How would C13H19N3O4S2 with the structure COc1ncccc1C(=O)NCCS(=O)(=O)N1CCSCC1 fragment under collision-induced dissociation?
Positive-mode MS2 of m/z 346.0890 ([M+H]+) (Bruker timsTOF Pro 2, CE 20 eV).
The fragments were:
Major [30-100%]: 243.0440 [C9H11N2O4S+]
Moderate [5-30%]: 346.0880 [C13H20N3O4S2+]; 229.0280 [C8H9N2O4S+]; 229.0250; 165.0652 [C8H9N2O2+]; 136.0397 [C7H6NO2+]; 118.0689 [C5H12NS+]; 104.0532 [C4H10NS+]
CCS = 181.1
